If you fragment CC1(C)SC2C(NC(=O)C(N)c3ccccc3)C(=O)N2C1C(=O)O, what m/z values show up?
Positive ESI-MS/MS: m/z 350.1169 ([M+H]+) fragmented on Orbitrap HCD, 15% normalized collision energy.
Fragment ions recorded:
strong (>30%): 106.065 [C7H8N+] 160.042 [C6H10NO2S+] 174.055 [C10H8NO2+] 192.048 [C10H10NOS+]
medium (5-30%): 350.116 [C16H20N3O4S+]
weak (<5%): 70.065 [C4H8N+] 164.053 191.081 [C10H11N2O2+] 211.071 [C9H11N2O4+] 305.095 [C15H17N2O3S+] 333.090 [C16H17N2O4S+]
